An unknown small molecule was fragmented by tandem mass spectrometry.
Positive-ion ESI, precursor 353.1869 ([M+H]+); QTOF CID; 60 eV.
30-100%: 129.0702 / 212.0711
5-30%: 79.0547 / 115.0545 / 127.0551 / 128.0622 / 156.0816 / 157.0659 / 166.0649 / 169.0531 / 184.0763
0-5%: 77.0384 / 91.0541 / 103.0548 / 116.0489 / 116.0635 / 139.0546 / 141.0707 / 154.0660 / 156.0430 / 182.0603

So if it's [M+H]+, the molecule itself is 353.1869 - 1.0073 = 352.1796 Da.
Mass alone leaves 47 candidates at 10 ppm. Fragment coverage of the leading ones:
C14H24N8OS +0.7 ppm, 97%
C21H24N2O3 +2.6 ppm, 99%
C11H22F2N8O3 +3.8 ppm, 77%
C16H25ClN6O +5.1 ppm, 92%
C15H25N6O2P +5.6 ppm, 97%
Tie-break: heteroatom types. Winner C21H24N2O3 (+2.6 ppm, RDBE 11); runner-up C14H24N8OS needs more element kinds.
Subformula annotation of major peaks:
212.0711 C13H10NO2+, loss of C8H15NO
184.0763 C12H10NO+, loss of C9H15NO2
169.0531 C11H7NO+, loss of C10H18NO2
166.0649 C12H8N+, loss of C9H17NO3
156.0816 C11H10N+, loss of C10H15NO3
91.0541 C7H7+, loss of C14H18N2O3
79.0547 C6H7+, loss of C15H18N2O3
77.0384 C6H5+, loss of C15H20N2O3; phenyl
Compound: c1(-c2cc(C(=O)NCCC3CC4CCC3O4)c(=O)[nH]c2C)ccccc1; Formula: C21H24N2O3
